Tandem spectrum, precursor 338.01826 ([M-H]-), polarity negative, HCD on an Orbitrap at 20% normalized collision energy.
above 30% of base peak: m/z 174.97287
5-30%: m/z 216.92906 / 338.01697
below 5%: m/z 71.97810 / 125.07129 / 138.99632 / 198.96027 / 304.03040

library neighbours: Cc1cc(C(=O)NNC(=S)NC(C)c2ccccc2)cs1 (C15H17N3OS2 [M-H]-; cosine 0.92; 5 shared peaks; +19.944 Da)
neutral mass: 339.0267
formula: C14H14ClN3OS2
fragments: 216.92906 C6H2ClN2OS2-, 174.97287 C5H4ClN2OS-
class: Thiophene carboxylic acids and derivatives
smiles: CC(NC(=S)NNC(=O)c1ccc(Cl)s1)c1ccccc1
